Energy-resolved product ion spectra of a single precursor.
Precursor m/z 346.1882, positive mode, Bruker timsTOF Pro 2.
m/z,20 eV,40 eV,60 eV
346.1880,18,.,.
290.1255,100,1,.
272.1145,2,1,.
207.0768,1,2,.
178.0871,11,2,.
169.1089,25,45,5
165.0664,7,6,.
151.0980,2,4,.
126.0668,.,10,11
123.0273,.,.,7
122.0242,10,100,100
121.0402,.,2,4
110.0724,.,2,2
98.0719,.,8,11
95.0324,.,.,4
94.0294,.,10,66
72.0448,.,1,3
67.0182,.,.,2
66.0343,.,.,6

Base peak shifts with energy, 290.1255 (C13H16N5O3+) first, then 122.0242 (C6H4NO2+) at the top of the ramp.
How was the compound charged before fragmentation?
[M+H]+
What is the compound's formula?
C17H23N5O3
Give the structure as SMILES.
Cc1n[nH]c(C2CN(C(=O)c3cccnc3OCC(C)C)CCO2)n1
What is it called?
2-(3-methyl-1H-1,2,4-triazol-5-yl)-4-[2-(2-methylpropoxy)pyridine-3-carbonyl]morpholine
